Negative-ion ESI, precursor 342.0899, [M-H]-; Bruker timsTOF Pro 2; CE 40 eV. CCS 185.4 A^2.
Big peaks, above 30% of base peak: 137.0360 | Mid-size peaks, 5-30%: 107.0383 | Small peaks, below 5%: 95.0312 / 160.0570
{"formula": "C17H14FN3O4", "precursor_ion": "C17H13FN3O4-", "smiles": "O=C(Nc1cccc([N+](=O)[O-])c1)C(=O)NC1(c2cccc(F)c2)CC1", "name": "N-[1-(3-fluorophenyl)cyclopropyl]-N'-(3-nitrophenyl)ethanediamide"}
